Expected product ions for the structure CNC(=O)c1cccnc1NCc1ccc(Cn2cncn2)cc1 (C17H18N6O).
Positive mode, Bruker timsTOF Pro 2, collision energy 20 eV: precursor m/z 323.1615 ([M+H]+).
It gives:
323.1624 (I=7) <C17H19N6O+>
254.1298 (I=100) <C15H16N3O+>
223.0877 (I=20) <C14H11N2O+>
195.0926 (I=2) <C13H11N2+>
172.0878 (I=7) <C10H10N3+>
CCS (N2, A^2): 178.9
